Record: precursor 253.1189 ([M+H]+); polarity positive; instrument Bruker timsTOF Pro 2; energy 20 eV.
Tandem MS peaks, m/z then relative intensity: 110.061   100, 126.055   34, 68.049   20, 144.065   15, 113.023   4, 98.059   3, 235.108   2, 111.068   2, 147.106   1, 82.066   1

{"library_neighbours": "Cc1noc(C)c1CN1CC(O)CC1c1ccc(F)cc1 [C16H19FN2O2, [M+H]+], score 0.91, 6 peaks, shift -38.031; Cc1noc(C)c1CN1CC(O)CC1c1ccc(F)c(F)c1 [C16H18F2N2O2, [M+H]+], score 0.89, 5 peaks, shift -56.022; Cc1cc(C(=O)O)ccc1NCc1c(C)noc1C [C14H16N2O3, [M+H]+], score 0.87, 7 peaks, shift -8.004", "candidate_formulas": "C12H16N2O4 (+2.4 ppm), C10H18F2N2OS (+3.3 ppm), C7H17ClN6O2 (+5.8 ppm), C12H16F4O (-8.3 ppm); 14 CHNOPSFCl formulas within 10 ppm", "formula": "C12H16N2O4", "fragments": "144.065 C6H10NO3+, 126.055 C6H8NO2+, 113.023 C5H5O3+, 110.061 C6H8NO+, 98.059 C5H8NO+, 68.049 C4H6N+", "smiles": "Cc1noc(C)c1CN(C)C(=O)C1CC1C(=O)O", "name": "2-{[(3,5-dimethyl-1,2-oxazol-4-yl)methyl](methyl)carbamoyl}cyclopropane-1-carboxylic acid"}
